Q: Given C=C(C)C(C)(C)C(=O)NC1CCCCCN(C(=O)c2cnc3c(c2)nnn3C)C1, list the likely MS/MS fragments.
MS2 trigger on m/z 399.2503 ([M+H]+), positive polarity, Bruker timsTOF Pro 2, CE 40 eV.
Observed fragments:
peak_mz   int
78.035    3
83.086    3
95.086    4
105.046   9
106.029   4
133.041   100
161.047   92
244.145   12
272.152   19
315.157   3
